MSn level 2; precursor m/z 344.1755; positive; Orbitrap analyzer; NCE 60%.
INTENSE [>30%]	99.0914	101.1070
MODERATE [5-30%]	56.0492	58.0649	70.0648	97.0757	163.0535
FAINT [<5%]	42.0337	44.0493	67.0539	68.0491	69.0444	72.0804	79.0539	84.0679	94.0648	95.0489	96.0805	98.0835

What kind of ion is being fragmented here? [M+H]+. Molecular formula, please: C14H25N5O3S. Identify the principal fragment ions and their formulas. 101.1070 C5H13N2+, 99.0914 C5H11N2+, 56.0492 C3H6N+. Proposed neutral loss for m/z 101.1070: C9H13N3O3S. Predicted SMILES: CN1CCN(S(=O)(=O)NC2CC(Cn3cccn3)CC2O)CC1.
